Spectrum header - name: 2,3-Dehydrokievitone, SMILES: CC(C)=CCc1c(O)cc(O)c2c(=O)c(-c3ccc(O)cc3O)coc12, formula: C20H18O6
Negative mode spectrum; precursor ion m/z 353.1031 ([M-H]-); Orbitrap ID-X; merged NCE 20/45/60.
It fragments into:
x = [133.0288, 136.0159, 151.0756, 175.0392, 199.0393, 285.1125, 298.0475, 353.1029];
i = [77, 46, 95, 59, 46, 66, 73, 1000];
annotation = ["C8H5O2-", "", "", "C10H7O3-", "C12H7O3-", "", "C16H10O6-", "C20H17O6-"]
